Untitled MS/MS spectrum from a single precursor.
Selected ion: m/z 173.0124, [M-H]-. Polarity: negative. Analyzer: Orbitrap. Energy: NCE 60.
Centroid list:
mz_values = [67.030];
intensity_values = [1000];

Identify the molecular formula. C6H7ClN2O2. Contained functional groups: carboxylic acid, pyrazole, aryl chloride. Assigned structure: Cc1nn(CC(=O)O)cc1Cl.
